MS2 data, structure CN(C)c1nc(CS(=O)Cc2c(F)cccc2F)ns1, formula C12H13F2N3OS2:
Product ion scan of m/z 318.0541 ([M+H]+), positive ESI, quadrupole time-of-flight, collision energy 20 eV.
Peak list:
318.055 ... 17 C12H14F2N3OS2+, 300.044 ... 5 C12H12F2N3S2+, 193.015 ... 6, 191.019 ... 54 C5H9N3OS2+, 145.048 ... 5 C7H10FS+, 143.052 ... 100, 127.036 ... 3 C7H5F2+
CCS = 159.8
